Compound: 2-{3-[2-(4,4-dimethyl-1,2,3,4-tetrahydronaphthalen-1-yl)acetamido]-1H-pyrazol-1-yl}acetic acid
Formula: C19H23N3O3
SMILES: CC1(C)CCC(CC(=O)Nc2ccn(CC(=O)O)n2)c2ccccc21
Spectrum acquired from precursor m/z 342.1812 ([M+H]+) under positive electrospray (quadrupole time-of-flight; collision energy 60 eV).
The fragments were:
91.054 (247), 96.056 (183), 103.055 (22), 105.070 (46), 115.055 (328), 117.070 (999), 122.035 (46), 128.063 (29), 129.070 (86), 130.078 (57), 131.086 (95), 144.093 (27), 159.117 (29)
